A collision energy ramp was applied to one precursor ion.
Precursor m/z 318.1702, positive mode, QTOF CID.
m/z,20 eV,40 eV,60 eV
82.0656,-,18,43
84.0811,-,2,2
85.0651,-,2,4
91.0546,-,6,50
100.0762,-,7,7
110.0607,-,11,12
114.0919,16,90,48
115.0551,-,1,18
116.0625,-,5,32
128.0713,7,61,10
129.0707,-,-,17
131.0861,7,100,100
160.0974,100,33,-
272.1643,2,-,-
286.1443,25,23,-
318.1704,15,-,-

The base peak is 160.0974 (C7H14NO3+) when the collision energy is low and 131.0861 (C10H11+) when it is high.
Which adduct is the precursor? [M+H]+. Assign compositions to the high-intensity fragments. 286.1443 C17H20NO3+, 160.0974 C7H14NO3+, 131.0861 C10H11+, 129.0707 C10H9+, 128.0713 C6H10NO2+, 116.0625 C9H8+, 115.0551 C9H7+, 114.0919 C6H12NO+. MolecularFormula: C18H23NO4. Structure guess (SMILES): COCC1(C(=O)O)CCCN1C(=O)Cc1ccc2c(c1)CCC2. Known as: 1-[2-(2,3-dihydro-1H-inden-5-yl)acetyl]-2-(methoxymethyl)pyrrolidine-2-carboxylic acid.
